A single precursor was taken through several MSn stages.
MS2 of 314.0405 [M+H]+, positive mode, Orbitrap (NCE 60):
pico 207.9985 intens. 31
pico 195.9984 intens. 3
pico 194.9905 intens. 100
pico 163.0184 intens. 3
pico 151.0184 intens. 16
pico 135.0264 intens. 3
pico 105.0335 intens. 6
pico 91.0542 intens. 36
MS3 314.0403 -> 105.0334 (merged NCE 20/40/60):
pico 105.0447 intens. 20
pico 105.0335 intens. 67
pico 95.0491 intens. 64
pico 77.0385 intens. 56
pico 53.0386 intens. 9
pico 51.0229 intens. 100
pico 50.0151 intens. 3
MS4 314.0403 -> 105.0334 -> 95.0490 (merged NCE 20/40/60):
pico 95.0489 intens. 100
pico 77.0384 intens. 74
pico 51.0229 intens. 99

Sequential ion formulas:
C17H13ClNOS+ -(C10H8ClNS)-> C7H5O+
- What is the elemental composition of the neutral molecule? C17H12ClNOS
- SMILES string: O=C(CSc1ccnc2cc(Cl)ccc12)c1ccccc1
